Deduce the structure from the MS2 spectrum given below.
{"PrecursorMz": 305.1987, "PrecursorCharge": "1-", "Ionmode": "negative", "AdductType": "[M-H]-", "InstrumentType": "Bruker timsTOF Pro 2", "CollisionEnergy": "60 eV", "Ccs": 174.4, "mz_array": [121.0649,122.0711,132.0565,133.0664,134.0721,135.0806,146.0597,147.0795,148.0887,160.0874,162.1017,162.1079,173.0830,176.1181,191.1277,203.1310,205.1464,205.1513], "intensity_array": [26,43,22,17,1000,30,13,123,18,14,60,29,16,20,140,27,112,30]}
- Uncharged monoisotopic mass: 306.2056
- Give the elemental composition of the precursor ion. C16H25N4O2-
- Which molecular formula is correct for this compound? C16H26N4O2
- What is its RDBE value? 6
- SMILES: OC1(CN2CCCC(c3n[nH]c(C4CC4)n3)C2)CCOCC1
